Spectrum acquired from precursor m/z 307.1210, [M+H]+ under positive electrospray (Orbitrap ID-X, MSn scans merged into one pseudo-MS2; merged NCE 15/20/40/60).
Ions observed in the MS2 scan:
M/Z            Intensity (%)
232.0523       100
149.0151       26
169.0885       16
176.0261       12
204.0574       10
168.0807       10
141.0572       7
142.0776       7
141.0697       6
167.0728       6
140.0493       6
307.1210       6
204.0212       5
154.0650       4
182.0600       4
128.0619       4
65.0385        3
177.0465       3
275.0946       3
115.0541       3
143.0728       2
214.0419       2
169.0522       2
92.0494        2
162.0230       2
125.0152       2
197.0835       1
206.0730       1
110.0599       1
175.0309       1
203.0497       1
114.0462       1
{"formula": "C16H19ClN2O2", "smiles": "c1cc(Cl)ccc1-c1cc(C(=O)NCCOC)n(CC)c1"}
